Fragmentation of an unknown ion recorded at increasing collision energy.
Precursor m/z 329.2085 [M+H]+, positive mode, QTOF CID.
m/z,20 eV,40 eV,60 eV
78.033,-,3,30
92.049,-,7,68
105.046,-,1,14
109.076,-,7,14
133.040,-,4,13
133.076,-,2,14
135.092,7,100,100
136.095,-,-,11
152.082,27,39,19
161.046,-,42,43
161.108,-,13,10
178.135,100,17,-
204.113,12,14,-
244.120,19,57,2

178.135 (C10H16N3+) is most intense at low collision energy but is overtaken by 135.092 (C8H11N2+) at high collision energy.
FRAGMENTS	204.113 C11H14N3O+; 178.135 C10H16N3+; 161.108 C10H13N2+; 152.082 C7H10N3O+; 135.092 C8H11N2+; 133.076 C8H9N2+; 133.040 C7H5N2O+; 109.076 C6H9N2+
FORMULA	C17H24N6O
SMILES	Cc1ccnc(N2CCN(C(=O)Nc3c(C)nn(C)c3C)CC2)c1
